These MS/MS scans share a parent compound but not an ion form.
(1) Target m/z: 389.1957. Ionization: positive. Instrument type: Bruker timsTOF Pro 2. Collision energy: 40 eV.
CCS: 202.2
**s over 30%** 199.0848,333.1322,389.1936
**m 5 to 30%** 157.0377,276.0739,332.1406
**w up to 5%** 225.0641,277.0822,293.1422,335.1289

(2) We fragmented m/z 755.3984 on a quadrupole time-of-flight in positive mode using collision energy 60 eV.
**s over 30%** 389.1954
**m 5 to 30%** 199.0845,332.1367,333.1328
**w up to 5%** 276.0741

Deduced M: 366.2065 from 389.1957 as [M+Na]+; 366.2046 from 755.3984 as [2M+Na]+.
Question: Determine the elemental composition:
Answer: C21H26N4O2
Question: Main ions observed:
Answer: from the [2M+Na]+ precursor, 389.1954 C21H26N4NaO2+, 333.1328 C17H18N4NaO2+, 332.1367 C18H19N3NaO2+, 199.0845 C10H12N2NaO+
Question: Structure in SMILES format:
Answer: c1cccc(NC(=O)c2cc(C3CC3)n(C(C)(C)C)n2)c1C(=O)NC1CC1
